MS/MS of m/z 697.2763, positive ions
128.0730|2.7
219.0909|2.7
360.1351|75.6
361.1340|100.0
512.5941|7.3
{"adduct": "[2M+Na]+", "neutral_mass": "337.1426", "formula": "C19H19N3O3", "groups": "amide; nitrile; benzene ring; pyridine; morpholine", "smiles": "O=C(Cn1cc(C#N)c(=O)c2ccccc21)N1CCOCC1C1CC1", "instrument": "Bruker timsTOF Pro 2", "collision_energy": "60 eV", "ccs": "285.7"}
